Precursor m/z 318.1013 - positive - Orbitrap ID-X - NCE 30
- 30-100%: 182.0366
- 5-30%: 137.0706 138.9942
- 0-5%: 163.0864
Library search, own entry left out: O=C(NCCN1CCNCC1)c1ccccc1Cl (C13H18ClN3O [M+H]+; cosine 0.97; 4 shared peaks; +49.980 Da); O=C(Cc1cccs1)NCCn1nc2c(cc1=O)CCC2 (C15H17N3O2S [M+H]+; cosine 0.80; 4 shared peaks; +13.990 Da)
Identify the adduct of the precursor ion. [M+H]+
Proposed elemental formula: C16H16ClN3O2
Write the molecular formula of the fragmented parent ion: C16H17ClN3O2+
Label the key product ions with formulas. 182.0366 C9H9ClNO+, 138.9942 C7H4ClO+, 137.0706 C7H9N2O+
Translate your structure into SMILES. O=C(NCCn1cnc(C2CC2)cc1=O)c1ccc(Cl)cc1
